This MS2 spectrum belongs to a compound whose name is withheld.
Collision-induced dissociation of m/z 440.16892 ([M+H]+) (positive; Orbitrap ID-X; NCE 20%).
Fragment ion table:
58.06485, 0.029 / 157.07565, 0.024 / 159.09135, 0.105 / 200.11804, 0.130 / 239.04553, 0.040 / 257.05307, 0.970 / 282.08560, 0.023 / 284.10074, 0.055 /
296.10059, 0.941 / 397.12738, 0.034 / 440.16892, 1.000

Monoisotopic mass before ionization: 439.1620. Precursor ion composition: C23H21F3N5O+. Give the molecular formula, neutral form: C23H20F3N5O. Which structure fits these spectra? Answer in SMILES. N#Cc1ccc(N2CCCN(C(=O)c3ccn(-c4cccc(C(F)(F)F)c4)n3)CC2)cc1.
